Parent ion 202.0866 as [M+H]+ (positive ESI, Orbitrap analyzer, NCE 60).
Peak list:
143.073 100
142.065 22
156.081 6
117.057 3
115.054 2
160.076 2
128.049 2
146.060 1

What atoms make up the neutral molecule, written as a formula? C12H11NO2
Please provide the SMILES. c1ccnc2cc(CCC(=O)O)ccc12
Name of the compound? 3-(quinolin-7-yl)propanoic acid
